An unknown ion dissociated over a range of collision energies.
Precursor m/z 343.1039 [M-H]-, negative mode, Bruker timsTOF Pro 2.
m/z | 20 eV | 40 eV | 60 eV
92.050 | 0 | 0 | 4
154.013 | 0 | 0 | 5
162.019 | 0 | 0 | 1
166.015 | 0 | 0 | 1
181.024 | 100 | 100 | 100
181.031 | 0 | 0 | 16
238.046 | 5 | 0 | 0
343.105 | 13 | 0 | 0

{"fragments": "181.024 C8H6FN2S-", "formula": "C17H17FN4OS", "smiles": "Cc1c(F)ccc2sc(NC(=O)N(C)CCc3ccccn3)nc12"}
